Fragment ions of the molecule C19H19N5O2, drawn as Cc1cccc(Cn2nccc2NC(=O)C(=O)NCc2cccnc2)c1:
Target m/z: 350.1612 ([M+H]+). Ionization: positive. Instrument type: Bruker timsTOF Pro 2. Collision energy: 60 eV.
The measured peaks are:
Mass: 77.039,79.055,103.055,105.070
height: 30,27,18,100
assignment: C6H5+,C6H7+,C8H7+,C8H9+
Collision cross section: 193.3
